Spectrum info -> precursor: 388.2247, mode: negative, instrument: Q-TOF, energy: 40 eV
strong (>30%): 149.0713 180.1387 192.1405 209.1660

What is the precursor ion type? [M+HCOO]-. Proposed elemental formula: C20H29N3O2. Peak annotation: 209.1660 C12H21N2O-, 192.1405 C12H18NO-, 180.1387 C11H18NO-, 149.0713 C8H9N2O-. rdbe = 8. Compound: 3-[(benzylcarbamoyl)amino]-N-(1-{bicyclo[2.2.1]heptan-2-yl}ethyl)propanamide. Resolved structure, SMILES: CC(NC(=O)CCNC(=O)NCc1ccccc1)C1CC2CCC1C2.
